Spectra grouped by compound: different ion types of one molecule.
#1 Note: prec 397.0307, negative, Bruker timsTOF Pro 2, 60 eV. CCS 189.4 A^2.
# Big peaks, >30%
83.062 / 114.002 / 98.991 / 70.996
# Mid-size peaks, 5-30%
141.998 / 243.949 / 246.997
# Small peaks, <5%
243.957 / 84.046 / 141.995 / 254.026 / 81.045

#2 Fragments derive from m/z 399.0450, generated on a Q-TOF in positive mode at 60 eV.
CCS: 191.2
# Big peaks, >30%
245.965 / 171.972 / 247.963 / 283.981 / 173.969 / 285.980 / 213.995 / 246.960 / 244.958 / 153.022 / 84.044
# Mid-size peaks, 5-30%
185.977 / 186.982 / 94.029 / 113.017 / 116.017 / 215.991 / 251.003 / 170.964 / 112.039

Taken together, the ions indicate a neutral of 398.0380 from 397.0307 as [M-H]-; 398.0377 from 399.0450 as [M+H]+.
Proposed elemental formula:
C16H16Cl2N4O2S
For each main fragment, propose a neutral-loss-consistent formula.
from the [M+H]+ precursor, 283.981 C11H8Cl2N3S+, 245.965 C8H6Cl2N3S+, 116.017 C4H6NOS+, 94.029 C5H4NO+, 84.044 C4H6NO+
Annotation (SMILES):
CC(C)n1c(SC2CCC(=O)NC2=O)nnc1-c1ccc(Cl)cc1Cl
Record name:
3-{[5-(2,4-dichlorophenyl)-4-(propan-2-yl)-4H-1,2,4-triazol-3-yl]sulfanyl}piperidine-2,6-dione
